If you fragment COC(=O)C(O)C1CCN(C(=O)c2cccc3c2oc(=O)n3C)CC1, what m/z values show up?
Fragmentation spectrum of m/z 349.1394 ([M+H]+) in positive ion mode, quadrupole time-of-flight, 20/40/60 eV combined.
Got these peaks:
92.050 30 C6H6N+
120.045 272 C7H6NO+
148.040 71 C8H6NO2+
176.035 999 C9H6NO3+
289.119 162 C15H17N2O4+
349.140 554 C17H21N2O6+
CCS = 183.5
